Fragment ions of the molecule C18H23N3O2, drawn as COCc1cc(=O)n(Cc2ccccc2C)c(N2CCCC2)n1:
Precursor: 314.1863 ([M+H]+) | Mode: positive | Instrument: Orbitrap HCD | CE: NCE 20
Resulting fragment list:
210.1237; 100 [C10H16N3O2+]
314.1863; 95 [C18H24N3O2+]
105.0697; 30 [C8H9+]
218.1288; 8
258.1350; 2
